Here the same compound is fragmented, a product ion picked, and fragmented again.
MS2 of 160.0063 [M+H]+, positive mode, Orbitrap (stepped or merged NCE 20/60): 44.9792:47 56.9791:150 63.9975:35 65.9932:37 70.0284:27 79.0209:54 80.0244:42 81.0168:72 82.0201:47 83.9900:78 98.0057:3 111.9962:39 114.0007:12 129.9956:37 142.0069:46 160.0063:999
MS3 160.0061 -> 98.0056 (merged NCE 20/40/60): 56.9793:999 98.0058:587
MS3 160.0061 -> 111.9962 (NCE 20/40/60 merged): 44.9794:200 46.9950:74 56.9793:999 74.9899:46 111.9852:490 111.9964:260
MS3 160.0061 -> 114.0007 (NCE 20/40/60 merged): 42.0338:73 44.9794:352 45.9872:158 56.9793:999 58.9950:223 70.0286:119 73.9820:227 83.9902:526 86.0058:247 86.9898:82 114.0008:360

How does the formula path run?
C5H6NO3S+ -(CH2O3)-> C4H4NS+
C5H6NO3S+ -(CH2O2)-> C4H4NOS+
Q: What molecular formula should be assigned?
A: C5H5NO3S
Q: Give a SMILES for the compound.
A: O=C(O)c1csc(CO)n1
